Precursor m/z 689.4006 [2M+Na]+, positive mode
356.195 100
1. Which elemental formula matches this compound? C18H27N3O3
2. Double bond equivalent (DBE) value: 7
3. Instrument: Bruker timsTOF Pro 2
4. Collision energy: 20/40/60 eV combined
5. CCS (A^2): 260.6
